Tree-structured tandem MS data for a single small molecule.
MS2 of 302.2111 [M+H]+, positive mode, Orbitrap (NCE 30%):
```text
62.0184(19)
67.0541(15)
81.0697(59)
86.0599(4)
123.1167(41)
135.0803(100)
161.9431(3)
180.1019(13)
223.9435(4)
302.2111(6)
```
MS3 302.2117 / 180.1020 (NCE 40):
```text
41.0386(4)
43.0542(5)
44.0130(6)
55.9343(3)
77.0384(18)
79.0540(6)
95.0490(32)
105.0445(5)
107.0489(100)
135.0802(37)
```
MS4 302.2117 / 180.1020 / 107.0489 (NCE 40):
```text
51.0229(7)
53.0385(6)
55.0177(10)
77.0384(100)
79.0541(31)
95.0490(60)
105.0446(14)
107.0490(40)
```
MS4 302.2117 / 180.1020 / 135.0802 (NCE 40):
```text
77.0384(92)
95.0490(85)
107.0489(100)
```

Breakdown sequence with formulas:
C19H28NO2+, minus C9H14 gives C10H14NO2+, minus C3H7NO gives C7H7O+
C19H28NO2+, minus C9H14 gives C10H14NO2+, minus CH3NO gives C9H11O+
1. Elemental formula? C19H27NO2
2. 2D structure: CCC(Oc1ccccc1)C(=O)NC(C)C1CC2CCC1C2
3. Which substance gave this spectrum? N-(1-bicyclo[2.2.1]hept-2-ylethyl)-2-phenoxybutanamide
